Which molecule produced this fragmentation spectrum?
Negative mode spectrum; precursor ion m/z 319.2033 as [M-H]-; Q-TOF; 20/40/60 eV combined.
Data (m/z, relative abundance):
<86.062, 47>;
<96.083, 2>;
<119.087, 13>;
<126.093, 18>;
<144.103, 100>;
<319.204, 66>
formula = C18H28N2O3
smiles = Cc1cccc(C)c1CCNC(=O)N(C)CC1(O)CCOCC1
name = 1-[2-(2,6-dimethylphenyl)ethyl]-3-[(4-hydroxyoxan-4-yl)methyl]-3-methylurea
